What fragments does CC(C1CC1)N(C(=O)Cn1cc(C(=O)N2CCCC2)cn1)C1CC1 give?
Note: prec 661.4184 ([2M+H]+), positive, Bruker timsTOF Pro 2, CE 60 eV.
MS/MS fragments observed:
MZ:178.098, height:17
MZ:192.077, height:14
MZ:206.093, height:3
MZ:263.151, height:100
